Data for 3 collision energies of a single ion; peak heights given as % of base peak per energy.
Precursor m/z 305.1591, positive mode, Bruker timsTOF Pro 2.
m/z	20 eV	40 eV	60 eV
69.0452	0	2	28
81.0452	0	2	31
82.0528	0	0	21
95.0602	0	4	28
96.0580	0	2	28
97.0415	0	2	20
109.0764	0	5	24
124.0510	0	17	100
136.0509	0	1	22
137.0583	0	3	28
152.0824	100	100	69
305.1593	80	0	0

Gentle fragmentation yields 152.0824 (C7H10N3O+) as the main ion, while stronger fragmentation makes 124.0510 (C5H6N3O+) the main ion.
ADDUCT	[M+H]+
FORMULA	C13H19F3N4O
SMILES	CCc1nn(C)cc1NC(=O)NC(C)(C1CC1)C(F)(F)F
